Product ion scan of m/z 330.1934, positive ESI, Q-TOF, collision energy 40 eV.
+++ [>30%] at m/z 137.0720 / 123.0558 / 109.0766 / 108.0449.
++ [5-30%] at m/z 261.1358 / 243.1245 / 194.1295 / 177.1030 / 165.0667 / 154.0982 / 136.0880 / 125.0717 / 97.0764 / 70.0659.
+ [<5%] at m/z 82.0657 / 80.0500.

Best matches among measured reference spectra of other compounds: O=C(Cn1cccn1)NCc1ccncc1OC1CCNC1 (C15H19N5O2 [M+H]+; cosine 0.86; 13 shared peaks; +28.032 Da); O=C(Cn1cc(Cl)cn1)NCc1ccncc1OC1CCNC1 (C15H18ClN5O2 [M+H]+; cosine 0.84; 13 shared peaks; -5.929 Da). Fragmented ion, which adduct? [M+H]+. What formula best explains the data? C17H23N5O2. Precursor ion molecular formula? C17H24N5O2+. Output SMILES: Cc1cc(C)n(CC(=O)NCc2ccncc2OC2CCNC2)n1. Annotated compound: 2-(3,5-dimethyl-1H-pyrazol-1-yl)-N-({3-[(3S)-pyrrolidin-3-yloxy]pyridin-4-yl}methyl)acetamide.
